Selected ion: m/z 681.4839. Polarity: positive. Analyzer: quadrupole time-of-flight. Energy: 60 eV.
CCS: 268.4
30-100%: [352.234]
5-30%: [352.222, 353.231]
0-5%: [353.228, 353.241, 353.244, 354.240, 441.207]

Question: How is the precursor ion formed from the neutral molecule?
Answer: [2M+Na]+
Question: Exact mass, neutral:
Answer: 329.2467
Question: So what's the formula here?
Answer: C20H31N3O
